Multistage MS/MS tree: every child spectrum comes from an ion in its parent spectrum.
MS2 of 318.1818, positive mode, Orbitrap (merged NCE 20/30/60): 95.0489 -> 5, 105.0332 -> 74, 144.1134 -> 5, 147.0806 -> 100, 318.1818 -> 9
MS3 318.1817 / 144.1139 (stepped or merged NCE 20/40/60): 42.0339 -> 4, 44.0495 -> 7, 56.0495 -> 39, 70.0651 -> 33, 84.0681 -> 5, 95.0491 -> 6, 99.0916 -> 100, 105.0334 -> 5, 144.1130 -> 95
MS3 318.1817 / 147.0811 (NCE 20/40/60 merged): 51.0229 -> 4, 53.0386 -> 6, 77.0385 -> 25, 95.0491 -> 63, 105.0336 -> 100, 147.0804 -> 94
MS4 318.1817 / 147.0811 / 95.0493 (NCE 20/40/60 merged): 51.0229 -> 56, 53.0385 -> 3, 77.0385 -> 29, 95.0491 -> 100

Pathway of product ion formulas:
C17H24N3O3+, minus C11H10O2 gives C6H14N3O+
C17H24N3O3+, minus C7H13N3O2 gives C10H11O+, minus C4H4 gives C6H7O+
ADDUCT	[M+H]+
FORMULA	C17H23N3O3
SMILES	NC(=O)CN1CCN(C(=O)C2(c3ccccc3)CCCO2)CC1
